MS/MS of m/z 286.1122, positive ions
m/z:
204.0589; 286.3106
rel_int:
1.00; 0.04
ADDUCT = [M+H-H2O]+
NEUTRAL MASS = 303.1154
FORMULA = C14H17N5OS
NAME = 2-[3-(4-methyl-1H-pyrazol-1-yl)propanoyl]-N-phenylhydrazinecarbothioamide
SMILES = Cc1cnn(CCC(=O)NNC(=S)Nc2ccccc2)c1
INSTRUMENT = Orbitrap ID-X
COLLISION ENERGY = NCE 20%
